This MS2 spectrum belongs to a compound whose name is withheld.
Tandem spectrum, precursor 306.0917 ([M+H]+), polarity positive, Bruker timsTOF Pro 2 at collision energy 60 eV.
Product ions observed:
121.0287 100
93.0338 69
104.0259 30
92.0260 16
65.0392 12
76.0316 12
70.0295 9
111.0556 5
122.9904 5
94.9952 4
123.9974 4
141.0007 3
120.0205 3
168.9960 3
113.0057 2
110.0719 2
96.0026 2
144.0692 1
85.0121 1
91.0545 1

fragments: 141.0007 C6H5O2S+; 122.9904 C6H3OS+; 104.0259 C5H2N3+; 94.9952 C5H3S+; 92.0260 C4H2N3+; 76.0316 C6H4+
formula: C14H15N3O3S
smiles: CCS(=O)(=O)c1ccc(C(=O)Nc2ccnc(C)n2)cc1
